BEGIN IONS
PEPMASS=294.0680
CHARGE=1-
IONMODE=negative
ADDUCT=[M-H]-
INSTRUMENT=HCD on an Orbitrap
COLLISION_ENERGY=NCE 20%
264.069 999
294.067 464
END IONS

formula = C16H10FN3O2
fragments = 264.069 C16H9FN2O-
smiles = O=Nc1c(-c2c(O)[nH]c3ccc(F)cc23)[nH]c2ccccc12
name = 5'-fluoroindirubinoxime
